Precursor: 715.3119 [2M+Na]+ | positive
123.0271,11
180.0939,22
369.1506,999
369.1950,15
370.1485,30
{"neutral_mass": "346.1605", "formula": "C18H20F2N4O", "smiles": "CN(CC1CC(F)CN1Cc1cncnc1)C(=O)c1ccccc1F", "instrument": "Bruker timsTOF Pro 2", "collision_energy": "40 eV"}
